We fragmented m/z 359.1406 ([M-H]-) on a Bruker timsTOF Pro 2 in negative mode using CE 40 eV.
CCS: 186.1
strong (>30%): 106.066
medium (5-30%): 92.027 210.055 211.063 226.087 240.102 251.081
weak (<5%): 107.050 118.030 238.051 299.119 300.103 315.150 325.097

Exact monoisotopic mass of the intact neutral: 360.1474. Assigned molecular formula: C22H20N2O3. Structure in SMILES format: COc1cccc(C(=O)Nc2ccccc2C(=O)Nc2cccc(C)c2)c1.
